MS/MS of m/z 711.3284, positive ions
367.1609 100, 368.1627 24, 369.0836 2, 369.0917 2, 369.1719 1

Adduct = [2M+Na]+
Formula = C17H23F3N2O2
Precursor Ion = C34H46F6N4NaO4+
Instrument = Bruker timsTOF Pro 2
Collision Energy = stepped 20/40/60 eV
Ccs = 249.1
